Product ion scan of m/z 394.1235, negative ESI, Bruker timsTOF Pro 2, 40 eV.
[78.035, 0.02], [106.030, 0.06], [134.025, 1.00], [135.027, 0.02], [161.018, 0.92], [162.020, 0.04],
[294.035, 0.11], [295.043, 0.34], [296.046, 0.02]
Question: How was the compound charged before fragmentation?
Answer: [M-H]-
Question: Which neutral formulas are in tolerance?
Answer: C21H21N3O3S (+1.0 ppm), C11H19F2N9O3S (+2.1 ppm), C16H22ClN7OS (+3.2 ppm), C22H14FN7 (+3.3 ppm), C12H27ClFN3O6S (+3.7 ppm); 139 CHNOPSFCl formulas within 10 ppm
Question: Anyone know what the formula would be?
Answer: C21H21N3O3S
Question: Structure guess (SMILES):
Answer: c1(-c2ncc(C(=O)Nc3ccc(OC4CCCCC4O)cc3)s2)ccncc1
